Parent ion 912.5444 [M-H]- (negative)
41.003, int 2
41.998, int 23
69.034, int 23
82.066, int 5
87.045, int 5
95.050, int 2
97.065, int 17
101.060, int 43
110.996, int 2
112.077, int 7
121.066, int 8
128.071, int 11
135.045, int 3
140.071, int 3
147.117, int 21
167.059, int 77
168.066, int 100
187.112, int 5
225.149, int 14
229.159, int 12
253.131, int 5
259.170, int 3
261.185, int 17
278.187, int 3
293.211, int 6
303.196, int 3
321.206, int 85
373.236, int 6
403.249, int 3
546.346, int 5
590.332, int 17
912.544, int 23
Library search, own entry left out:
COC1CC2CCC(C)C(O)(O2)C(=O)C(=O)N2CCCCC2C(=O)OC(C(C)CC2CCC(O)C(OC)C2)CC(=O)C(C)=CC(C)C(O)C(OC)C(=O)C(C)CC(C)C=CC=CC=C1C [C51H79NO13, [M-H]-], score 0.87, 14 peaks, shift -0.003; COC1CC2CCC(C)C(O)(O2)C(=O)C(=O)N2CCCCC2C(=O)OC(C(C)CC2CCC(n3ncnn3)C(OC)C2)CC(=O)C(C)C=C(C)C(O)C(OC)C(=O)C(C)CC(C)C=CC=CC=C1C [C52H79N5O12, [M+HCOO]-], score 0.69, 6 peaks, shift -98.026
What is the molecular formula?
C51H79NO13
What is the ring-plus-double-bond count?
13
Structure, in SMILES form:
COC(CC1CCC(C)C(O)(C(=O)C(=O)N2CCCCC2C(=O)O)O1)C(C)=CC=CC=CC(C)CC(C)C(=O)C(OC)C(O)C(C)=CC(C)C(=O)C=CC(C)CC1CCC(O)C(OC)C1
Proposed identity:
Seco Rapamycin
Instrument:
Orbitrap ID-X, MSn scans merged into one pseudo-MS2
CE:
stepped or merged NCE 20/30/40/60
